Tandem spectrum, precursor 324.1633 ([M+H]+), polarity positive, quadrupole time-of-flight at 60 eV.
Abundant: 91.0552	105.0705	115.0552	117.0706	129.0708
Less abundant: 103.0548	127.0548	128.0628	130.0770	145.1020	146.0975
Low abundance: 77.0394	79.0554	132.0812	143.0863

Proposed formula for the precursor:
C17H26NO3S+
Predicted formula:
C17H25NO3S
In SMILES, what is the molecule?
Cc1ccccc1C1(CNC(=O)C(C)S(=O)(=O)C(C)C)CC1
